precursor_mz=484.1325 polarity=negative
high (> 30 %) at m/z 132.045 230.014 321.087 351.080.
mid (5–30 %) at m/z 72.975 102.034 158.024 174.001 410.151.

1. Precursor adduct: [M-H]-
2. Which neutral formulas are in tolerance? C14H19F4N9O6 (+0.7 ppm), C27H26ClF2NOS (+1.3 ppm), C19H19N9O7 (-2.0 ppm), C19H24F5N3O4S (-2.0 ppm), C27H23N3O4S (-2.4 ppm); 179 CHNOPSFCl formulas within 5 ppm
3. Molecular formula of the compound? C27H23N3O4S
4. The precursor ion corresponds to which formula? C27H22N3O4S-
5. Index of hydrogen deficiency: 18
6. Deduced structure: COc1cccc(Cn2c(SCC(=O)NCc3ccccc3)nc3c(oc4ccccc43)c2=O)c1
7. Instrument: Orbitrap ID-X
8. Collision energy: merged NCE 20/30/60
